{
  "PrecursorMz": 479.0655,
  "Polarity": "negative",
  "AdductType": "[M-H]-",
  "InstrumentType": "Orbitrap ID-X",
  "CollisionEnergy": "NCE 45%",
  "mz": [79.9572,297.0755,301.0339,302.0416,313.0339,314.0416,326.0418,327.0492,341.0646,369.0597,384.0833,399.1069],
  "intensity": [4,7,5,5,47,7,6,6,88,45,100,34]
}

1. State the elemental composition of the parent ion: C21H19O11S-
2. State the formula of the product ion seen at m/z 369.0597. C19H13O8-
3. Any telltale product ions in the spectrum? 79.9572 = SO3 radical anion
4. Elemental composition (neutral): C21H20O11S
5. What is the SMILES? COc1c2c(c(O)c3c(=O)c4c(OC)c(OS(=O)(=O)O)ccc4oc13)C1CCCC(C)(O2)O1
